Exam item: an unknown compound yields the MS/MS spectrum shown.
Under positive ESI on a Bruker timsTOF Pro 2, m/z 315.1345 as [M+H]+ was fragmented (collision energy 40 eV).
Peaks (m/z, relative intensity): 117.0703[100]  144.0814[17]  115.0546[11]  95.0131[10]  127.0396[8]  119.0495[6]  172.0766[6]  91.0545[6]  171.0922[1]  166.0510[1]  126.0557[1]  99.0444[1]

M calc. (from [M+H]+): 315.1345 - 1.0073 = 314.1272 Da
Mass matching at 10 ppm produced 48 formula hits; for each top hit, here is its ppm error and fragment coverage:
C10H18N8O2S -0.4 ppm, 92%
C17H18N2O4 +1.8 ppm, 100%
C14H19FN2O5 -1.8 ppm, 96%
C11H19N6O3P +5.1 ppm, 100%
C10H15FN8O3 +6.7 ppm, 100%
Rather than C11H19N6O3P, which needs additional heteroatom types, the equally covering C17H18N2O4 is selected (+1.8 ppm, RDBE 10).
Peak-by-peak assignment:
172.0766 C11H10NO+, loss of C6H9NO3
144.0814 C10H10N+, loss of C7H9NO4
127.0396 C6H7O3+, loss of C11H12N2O
95.0131 C5H3O2+, loss of C12H16N2O2
91.0545 C7H7+, loss of C10H12N2O4
Give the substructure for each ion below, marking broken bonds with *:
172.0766 *Cc1coc(-c2ccc(C)cc2)n1
127.0396 *C(=O)C1(C(=O)OC)CC1
95.0131 *C(=O)C1(C(*)=O)CC1
91.0545 *c1ccc(C)cc1
The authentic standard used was methyl 1-({[2-(4-methylphenyl)-1,3-oxazol-4-yl]methyl}carbamoyl)cyclopropane-1-carboxylate, C17H18N2O4, SMILES COC(=O)C1(C(=O)NCc2coc(-c3ccc(C)cc3)n2)CC1.
